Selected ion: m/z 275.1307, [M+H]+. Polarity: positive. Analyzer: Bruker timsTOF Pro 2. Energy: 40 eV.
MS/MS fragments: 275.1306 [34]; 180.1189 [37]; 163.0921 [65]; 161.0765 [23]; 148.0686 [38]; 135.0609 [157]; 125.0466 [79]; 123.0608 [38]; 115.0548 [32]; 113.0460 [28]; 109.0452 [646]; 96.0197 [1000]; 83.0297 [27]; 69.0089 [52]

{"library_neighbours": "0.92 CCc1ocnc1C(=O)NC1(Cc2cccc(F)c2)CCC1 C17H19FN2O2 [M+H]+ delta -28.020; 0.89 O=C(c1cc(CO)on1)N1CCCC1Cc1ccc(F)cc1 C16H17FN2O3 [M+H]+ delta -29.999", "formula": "C14H15FN4O", "smiles": "O=C(c1nc[nH]n1)N1CCC(Cc2ccc(F)cc2)C1"}
